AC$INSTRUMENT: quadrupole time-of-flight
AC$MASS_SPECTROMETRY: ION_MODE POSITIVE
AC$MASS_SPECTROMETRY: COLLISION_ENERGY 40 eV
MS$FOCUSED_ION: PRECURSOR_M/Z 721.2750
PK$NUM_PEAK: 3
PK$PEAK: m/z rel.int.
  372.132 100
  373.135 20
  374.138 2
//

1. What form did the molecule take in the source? [2M+Na]+
2. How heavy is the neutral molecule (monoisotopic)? 349.1426
3. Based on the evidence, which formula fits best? C20H19N3O3
